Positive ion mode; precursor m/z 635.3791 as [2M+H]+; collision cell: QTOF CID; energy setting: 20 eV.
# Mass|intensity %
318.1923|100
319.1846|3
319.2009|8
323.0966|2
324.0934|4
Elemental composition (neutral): C16H23N5O2. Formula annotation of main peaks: 318.1923 C16H24N5O2+.
